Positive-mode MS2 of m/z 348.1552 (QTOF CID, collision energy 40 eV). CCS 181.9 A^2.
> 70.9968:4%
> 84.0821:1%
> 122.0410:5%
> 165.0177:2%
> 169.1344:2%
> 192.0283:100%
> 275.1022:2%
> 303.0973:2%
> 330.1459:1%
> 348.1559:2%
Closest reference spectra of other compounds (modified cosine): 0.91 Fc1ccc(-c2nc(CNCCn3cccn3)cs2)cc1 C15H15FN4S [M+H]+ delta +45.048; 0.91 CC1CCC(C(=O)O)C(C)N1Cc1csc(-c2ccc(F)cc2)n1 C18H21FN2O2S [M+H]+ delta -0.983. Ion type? [M+H]+. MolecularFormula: C18H22FN3OS. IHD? 9. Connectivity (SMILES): CCNC(=O)C1CCCN(Cc2csc(-c3ccccc3F)n2)C1.
